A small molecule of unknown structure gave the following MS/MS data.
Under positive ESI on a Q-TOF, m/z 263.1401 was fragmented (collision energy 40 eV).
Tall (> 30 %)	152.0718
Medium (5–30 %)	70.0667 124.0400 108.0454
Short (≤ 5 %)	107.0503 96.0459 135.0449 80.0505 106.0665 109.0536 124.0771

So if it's [M+H]+, the molecule itself is 263.1401 - 1.0073 = 262.1328 Da.
Mass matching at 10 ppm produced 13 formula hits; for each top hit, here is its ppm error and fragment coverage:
C7H18N8OS +1.5 ppm, 95%
C14H18N2O3 +4.1 ppm, 100%
C9H19ClN6O +7.4 ppm, 92%
C8H19N6O2P +8.1 ppm, 98%
C9H16F2N6O -9.7 ppm, 94%
Fragment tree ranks C14H18N2O3 first (+4.1 ppm, RDBE 7).
How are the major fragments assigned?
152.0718 C8H10NO2+, loss of C6H9NO
124.0400 C6H6NO2+, loss of C8H13NO
108.0454 C6H6NO+, loss of C8H13NO2
107.0503 C7H7O+, loss of C7H12N2O2
70.0667 C4H8N+, loss of C10H11NO3; pyrrolinium (proline/pyrrolidine immonium)
Everything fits N-(2,3-dihydro-1,4-benzodioxin-5-yl)-2-(pyrrolidin-2-yl)acetamide, C14H18N2O3, SMILES O=C(CC1CCCN1)Nc1cccc2c1OCCO2.
